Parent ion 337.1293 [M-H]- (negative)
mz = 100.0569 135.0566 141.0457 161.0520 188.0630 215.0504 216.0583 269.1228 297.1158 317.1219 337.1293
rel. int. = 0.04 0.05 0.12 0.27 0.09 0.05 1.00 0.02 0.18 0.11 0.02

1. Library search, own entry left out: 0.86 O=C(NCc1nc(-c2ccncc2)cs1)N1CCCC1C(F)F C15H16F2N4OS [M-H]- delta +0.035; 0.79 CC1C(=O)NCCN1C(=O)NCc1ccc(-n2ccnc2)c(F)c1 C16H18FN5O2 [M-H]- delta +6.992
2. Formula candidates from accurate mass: C16H17F3N4O (+3.3 ppm), C10H19FN6O6 (+4.6 ppm), C8H21F3N6O3S (+5.3 ppm), C10H22ClF3N4O3 (+9.8 ppm), C14H26O7S (-9.9 ppm); 56 CHNOPSFCl formulas within 10 ppm
3. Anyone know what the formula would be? C16H17F3N4O
4. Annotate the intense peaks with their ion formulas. 317.1219 C16H15F2N4O-; 297.1158 C16H14FN4O-; 216.0583 C11H7FN3O-; 161.0520 C9H6FN2-; 141.0457 C9H5N2-
5. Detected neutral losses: FH (hydrogen fluoride) to 317.1219
6. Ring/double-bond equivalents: 9
7. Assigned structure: O=C(NCc1ccc(-n2ccnc2)c(F)c1)N1CCCC1C(F)F
8. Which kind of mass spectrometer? Bruker timsTOF Pro 2
9. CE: 20/40/60 eV combined
10. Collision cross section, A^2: 191.5
